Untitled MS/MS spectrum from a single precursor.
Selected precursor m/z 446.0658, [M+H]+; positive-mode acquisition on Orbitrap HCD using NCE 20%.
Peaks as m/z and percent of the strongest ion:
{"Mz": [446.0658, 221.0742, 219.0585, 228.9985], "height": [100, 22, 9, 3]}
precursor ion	C17H16ClF3N5O2S+
formula	C17H15ClF3N5O2S
rdbe	11
groups	amide; thiophene; pyrazole; pyrimidine; trifluoromethyl; aryl chloride
smiles	Cc1nc2sc3c(c2c(=O)n1NC(=O)c1nn(C)c(C(F)(F)F)c1Cl)CCCC3
